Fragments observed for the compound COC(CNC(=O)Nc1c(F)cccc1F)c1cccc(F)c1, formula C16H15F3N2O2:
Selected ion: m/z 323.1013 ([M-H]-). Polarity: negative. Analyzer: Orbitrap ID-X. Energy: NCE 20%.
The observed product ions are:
High (30-100%): [128.031 [C6H4F2N-]]
Mid (5-30%): [41.998 [CNO-]	136.056 [C8H7FN-]	303.094 [C16H13F2N2O2-]	323.100 [C16H14F3N2O2-]]
Low (0-5%): [151.031	271.068 [C15H9F2N2O-]]
